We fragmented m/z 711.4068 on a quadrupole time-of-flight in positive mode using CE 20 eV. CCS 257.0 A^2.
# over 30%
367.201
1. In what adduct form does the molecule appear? [2M+Na]+
2. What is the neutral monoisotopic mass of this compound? 344.2100
3. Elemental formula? C20H28N2O3
